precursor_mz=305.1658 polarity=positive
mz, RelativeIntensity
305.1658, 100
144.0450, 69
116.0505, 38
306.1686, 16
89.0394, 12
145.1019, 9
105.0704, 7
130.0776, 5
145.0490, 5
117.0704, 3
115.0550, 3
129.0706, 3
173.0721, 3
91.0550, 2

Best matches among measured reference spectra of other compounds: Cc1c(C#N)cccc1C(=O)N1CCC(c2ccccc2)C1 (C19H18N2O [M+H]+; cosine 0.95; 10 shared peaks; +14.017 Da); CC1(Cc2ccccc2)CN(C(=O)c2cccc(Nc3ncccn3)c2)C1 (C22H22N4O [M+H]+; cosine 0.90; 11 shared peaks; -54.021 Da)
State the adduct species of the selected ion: [M+H]+
Formula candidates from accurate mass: C17H21FN2O2 (-0.6 ppm), C10H21FN8S (-2.9 ppm), C19H25ClO (-2.9 ppm), C20H20N2O (+3.2 ppm), C12H24N4O3S (+5.3 ppm); 24 CHNOPSFCl formulas within 10 ppm
Neutral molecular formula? C20H20N2O
Determine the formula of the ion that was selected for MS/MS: C20H21N2O+
Unsaturation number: 12
Output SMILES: Cc1ccccc1C1CCN(C(=O)c2cccc(CC#N)c2)C1
Instrument: Bruker timsTOF Pro 2
Energy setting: stepped 20/40/60 eV
Collision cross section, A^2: 178.1
